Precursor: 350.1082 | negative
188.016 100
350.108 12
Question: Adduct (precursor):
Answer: [M-H]-
Question: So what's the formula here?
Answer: C18H17N5OS
Question: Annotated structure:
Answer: CN(C)C(=O)C(Sc1n[nH]c2nc3ccccc3n12)c1ccccc1
Question: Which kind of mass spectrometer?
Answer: Bruker timsTOF Pro 2
Question: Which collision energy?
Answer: 20 eV
Question: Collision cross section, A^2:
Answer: 185.8
